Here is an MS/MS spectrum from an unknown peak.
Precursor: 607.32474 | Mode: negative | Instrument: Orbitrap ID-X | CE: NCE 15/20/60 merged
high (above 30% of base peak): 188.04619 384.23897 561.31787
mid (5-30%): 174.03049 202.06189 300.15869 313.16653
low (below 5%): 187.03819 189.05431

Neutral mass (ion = [M+HCOO]-): 607.32474 - 44.9982 = 562.3265 Da.
We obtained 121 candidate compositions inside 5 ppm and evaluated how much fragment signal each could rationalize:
C29H44F2N6OS 0.0 ppm, 100%
C31H42N6O4 -0.4 ppm, 100%
C26H43ClN10O2 +1.1 ppm, 100%
C25H43N10O3P +1.4 ppm, 100%
Coverage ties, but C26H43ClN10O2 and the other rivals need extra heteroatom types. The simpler C31H42N6O4 is right (-0.4 ppm; RDBE 14).
Explaining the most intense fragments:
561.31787 C31H41N6O4-, loss of formic acid from the adduct (CH2O2)
313.16653 C17H21N4O2-, loss of C15H22N2O4
202.06189 C10H8N3O2-, loss of C22H35N3O4
189.05431 C9H7N3O2-, loss of C23H36N3O4
188.04619 C9H6N3O2-, loss of C23H37N3O4
Observed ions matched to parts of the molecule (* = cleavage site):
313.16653 *N(*)c1ncnc2cc(OCCCN3CCCCC3)c(OC)cc12
Answer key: Tandutinib (C31H42N6O4); SMILES COc1cc2c(N3CCN(C(=O)Nc4ccc(OC(C)C)cc4)CC3)ncnc2cc1OCCCN1CCCCC1
